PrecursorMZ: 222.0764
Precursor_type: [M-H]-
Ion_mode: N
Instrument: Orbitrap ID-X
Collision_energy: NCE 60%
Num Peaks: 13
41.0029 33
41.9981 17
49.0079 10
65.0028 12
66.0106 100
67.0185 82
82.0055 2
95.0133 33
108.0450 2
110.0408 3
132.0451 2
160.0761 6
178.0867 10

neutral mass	223.0845
fragments	95.0133 C5H3O2-, 67.0185 C4H3O-, 66.0106 C4H2O-, 41.9981 CNO-, 41.0029 C2HO-
diagnostic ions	41.9981 = cyanate
formula	C11H13NO4
groups	carboxylic acid, amide, piperidine, furan
smiles	O=C(O)C1CCCCN1C(=O)c1ccco1
